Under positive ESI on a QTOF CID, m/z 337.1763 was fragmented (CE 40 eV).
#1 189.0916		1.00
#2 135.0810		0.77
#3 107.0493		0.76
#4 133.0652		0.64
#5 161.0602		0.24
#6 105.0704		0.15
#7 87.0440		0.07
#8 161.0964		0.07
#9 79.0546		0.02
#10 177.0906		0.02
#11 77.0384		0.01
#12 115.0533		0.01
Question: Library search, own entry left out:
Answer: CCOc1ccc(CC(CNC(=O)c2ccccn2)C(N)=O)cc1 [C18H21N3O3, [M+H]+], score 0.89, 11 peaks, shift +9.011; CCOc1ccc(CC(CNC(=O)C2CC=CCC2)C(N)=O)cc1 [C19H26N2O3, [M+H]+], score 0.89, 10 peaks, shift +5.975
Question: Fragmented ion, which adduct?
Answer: [M+H]+
Question: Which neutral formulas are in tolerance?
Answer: C17H24N2O5 (+1.5 ppm), C20H29ClS (+3.5 ppm), C12H25ClF4N4 (-4.1 ppm), C21H24N2S (+8.9 ppm); 39 CHNOPSFCl formulas within 10 ppm
Question: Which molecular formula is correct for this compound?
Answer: C17H24N2O5
Question: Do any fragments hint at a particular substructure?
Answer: 107.0493 = hydroxybenzyl
Question: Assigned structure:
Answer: CCOc1ccc(CC(CNC(=O)C2COCCO2)C(N)=O)cc1
